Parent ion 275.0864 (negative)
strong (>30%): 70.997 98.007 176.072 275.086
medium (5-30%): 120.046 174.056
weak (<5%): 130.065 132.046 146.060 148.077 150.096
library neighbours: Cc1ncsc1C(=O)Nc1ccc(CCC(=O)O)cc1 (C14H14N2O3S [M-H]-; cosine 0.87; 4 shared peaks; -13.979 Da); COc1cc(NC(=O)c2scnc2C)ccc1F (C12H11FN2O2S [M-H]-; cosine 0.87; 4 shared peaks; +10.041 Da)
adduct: [M-H]-
neutral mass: 276.0932
formula: C14H16N2O2S
fragments: 176.072 C10H10NO2-, 120.046 C7H6NO-, 98.007 C4H4NS-
groups: amide; alcohol; benzene ring; thiazole
smiles: Cc1ncsc1C(=O)Nc1cccc(CCCO)c1
instrument: Bruker timsTOF Pro 2
collision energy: stepped 20/40/60 eV
ccs: 165.5
